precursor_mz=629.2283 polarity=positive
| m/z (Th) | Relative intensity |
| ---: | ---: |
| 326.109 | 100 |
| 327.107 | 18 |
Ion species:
[2M+Na]+
Deduce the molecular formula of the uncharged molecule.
C13H16F3N3O2
Instrument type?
Bruker timsTOF Pro 2
Which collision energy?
20/40/60 eV combined
Collision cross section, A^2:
221.8
